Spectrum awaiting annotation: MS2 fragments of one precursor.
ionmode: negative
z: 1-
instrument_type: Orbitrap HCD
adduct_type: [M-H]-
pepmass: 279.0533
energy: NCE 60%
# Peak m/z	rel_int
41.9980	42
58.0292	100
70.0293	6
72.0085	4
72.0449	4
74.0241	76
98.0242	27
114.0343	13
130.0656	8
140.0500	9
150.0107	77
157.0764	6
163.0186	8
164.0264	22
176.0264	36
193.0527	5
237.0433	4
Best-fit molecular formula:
C13H13ClN2O3
Compound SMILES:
CC(=O)NC(Cc1c[nH]c2c(Cl)cccc12)C(=O)O
